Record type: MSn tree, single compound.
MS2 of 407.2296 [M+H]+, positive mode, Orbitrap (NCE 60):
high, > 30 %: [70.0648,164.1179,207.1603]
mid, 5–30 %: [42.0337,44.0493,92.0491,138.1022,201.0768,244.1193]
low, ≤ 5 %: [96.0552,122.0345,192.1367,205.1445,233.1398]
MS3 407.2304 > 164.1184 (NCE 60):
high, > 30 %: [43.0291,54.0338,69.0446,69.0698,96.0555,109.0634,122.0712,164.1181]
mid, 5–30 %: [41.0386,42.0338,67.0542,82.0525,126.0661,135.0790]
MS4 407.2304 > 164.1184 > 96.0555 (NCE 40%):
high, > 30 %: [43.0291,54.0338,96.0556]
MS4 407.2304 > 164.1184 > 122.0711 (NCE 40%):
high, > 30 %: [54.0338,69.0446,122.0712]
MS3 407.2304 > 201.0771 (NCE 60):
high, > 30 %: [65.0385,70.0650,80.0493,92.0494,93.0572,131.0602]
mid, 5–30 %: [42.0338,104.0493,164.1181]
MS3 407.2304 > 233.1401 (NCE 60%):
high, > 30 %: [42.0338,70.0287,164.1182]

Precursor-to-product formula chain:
C21H27N8O+ -(C12H13N5O)-> C9H14N3+ -(C5H8)-> C4H6N3+
C21H27N8O+ -(C12H13N5O)-> C9H14N3+ -(C3H6)-> C6H8N3+
C21H27N8O+ -(C11H18N4)-> C10H9N4O+
C21H27N8O+ -(C9H10N4)-> C12H17N4O+
{"formula": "C21H26N8O", "smiles": "CC1c2nnc(C3CCCC3)n2CCN1C(=O)Nc1ccn(Cc2ccncc2)n1"}
